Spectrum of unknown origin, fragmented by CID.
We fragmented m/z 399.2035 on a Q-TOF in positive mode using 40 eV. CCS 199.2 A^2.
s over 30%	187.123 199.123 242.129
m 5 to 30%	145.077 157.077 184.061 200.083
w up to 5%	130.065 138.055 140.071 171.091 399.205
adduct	[M+H]+
neutral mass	398.1954
formula	C21H26N4O4
rdbe	11
smiles	CC(C)c1nn(-c2ccccc2)cc1CNC(=O)N1CC2COCC2(C(=O)O)C1
